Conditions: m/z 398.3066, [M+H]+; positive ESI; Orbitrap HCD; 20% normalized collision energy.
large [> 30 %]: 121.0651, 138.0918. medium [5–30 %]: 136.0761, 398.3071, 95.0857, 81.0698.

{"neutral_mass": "397.2981", "precursor_ion": "C26H40NO2+", "fragments": "138.0918 C8H12NO+; 136.0761 C8H10NO+; 121.0651 C8H9O+; 95.0857 C7H11+; 81.0698 C6H9+", "formula": "C26H39NO2", "rdbe": "8", "class": "Benzenoids / Phenol ethers", "np_class": "Fatty acids > Fatty amides > N-acyl amines", "groups": "amide; methoxy; benzene ring; long alkyl chain", "smiles": "CCC=CCC=CCC=CCCCCCCCC(=O)NCc1cccc(OC)c1", "name": "FZ9FWW7N2Q"}
